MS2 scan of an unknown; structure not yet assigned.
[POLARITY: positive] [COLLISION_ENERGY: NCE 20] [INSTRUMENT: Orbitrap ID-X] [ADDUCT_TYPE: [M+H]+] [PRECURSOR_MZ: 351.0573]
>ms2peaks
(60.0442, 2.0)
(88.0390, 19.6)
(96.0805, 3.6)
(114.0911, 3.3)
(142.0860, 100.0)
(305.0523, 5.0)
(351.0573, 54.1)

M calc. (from [M+H]+): 351.0573 - 1.0073 = 350.0500 Da
Mass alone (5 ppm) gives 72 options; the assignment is C13H16ClFN2O4S, error -0.9 ppm, RDBE 6.
Top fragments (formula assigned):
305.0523 C12H15ClFN2O2S+, loss of formic acid (or H2O + CO) (CH2O2)
142.0860 C7H12NO2+, loss of C6H5ClFNO2S
114.0911 C6H12NO+, loss of C7H5ClFNO3S
96.0805 C6H10N+, loss of C7H7ClFNO4S
88.0390 C3H6NO2+, loss of C10H11ClFNO2S
Bond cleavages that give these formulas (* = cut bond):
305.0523 *CN1CCC(NS(=O)(=O)c2cc(F)cc(Cl)c2)CC1
142.0860 *C1CCN(CC(=O)O)CC1
96.0805 *CN1CCC(*)CC1
Hence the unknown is O=C(O)CN1CCC(NS(=O)(=O)c2cc(F)cc(Cl)c2)CC1, corresponding to C13H16ClFN2O4S.
